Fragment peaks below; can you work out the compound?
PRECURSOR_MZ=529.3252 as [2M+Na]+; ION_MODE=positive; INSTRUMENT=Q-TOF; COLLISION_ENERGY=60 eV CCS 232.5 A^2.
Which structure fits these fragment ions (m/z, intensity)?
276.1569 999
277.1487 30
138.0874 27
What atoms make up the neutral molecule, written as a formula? C14H23NO3. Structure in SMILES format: CN(CC1(CO)CC1)C(=O)C1CC12CCOCC2. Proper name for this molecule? N-{[1-(hydroxymethyl)cyclopropyl]methyl}-N-methyl-6-oxaspiro[2.5]octane-1-carboxamide.
